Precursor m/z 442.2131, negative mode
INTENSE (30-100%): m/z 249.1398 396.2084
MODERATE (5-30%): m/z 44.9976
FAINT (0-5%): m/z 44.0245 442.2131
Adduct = [M+HCOO]-
Formula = C23H28FN3O2
Fragments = 396.2084 C23H27FN3O2-
Smiles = CC1(C(=O)NCc2ccc(F)cc2)CCCN(C(=O)NCCc2ccccc2)C1
Name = N3-[(4-FLUOROPHENYL)METHYL]-3-METHYL-N1-(2-PHENYLETHYL)PIPERIDINE-1,3-DICARBOXAMIDE
Instrument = Orbitrap ID-X
Collision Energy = 15% (normalized)
